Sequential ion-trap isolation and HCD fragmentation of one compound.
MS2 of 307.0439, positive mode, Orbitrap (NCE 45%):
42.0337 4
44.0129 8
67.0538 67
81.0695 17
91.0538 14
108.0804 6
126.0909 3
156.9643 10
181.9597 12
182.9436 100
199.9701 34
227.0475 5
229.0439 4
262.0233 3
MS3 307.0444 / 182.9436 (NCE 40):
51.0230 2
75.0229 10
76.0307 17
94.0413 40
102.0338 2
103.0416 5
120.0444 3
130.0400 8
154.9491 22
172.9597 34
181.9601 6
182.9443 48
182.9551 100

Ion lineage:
C14H16BrN2O+, minus C7H12N2 gives C7H4BrO+
ADDUCT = [M+H]+
FORMULA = C14H15BrN2O
SMILES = O=C(NN=C1CC2CCC1C2)c1ccccc1Br
